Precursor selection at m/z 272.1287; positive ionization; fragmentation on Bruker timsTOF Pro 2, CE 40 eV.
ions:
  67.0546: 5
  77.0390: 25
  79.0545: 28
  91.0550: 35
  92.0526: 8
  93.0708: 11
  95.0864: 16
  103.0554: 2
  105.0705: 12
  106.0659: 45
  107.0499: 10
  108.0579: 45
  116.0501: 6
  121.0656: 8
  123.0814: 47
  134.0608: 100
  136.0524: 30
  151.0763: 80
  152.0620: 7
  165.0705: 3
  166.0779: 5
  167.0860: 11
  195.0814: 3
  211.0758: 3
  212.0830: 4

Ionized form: [M+H]+
Exact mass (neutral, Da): 271.1208
Precursor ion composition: C16H18NO3+
Interpreted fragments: 151.0763 C9H11O2+; 136.0524 C8H8O2+; 134.0608 C8H8NO+; 123.0814 C8H11O+; 108.0579 C7H8O+; 106.0659 C7H8N+; 91.0550 C7H7+; 79.0545 C6H7+
What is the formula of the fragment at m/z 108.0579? C7H8O+
Mass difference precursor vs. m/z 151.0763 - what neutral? C7H7NO
Notable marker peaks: 91.0550 = benzyl/tropylium; 77.0390 = phenyl
What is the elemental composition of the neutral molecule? C16H17NO3
Determine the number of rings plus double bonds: 9
Structural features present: amide; methoxy; benzene ring
Report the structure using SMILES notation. COc1cc(C)ccc1OCc1cccc(C(N)=O)c1
